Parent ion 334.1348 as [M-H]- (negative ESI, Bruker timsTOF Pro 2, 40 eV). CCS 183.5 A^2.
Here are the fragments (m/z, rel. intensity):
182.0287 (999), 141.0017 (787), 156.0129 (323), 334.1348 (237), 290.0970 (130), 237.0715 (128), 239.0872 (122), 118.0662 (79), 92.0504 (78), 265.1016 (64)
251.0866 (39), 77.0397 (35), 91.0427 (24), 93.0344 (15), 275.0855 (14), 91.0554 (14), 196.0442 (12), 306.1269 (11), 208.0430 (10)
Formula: C15H21N5O2S
Groups: tertiary amine; sulfonamide; benzene ring; piperidine
Smiles: Cn1nncc1CN1CCC(NS(=O)(=O)c2ccccc2)CC1
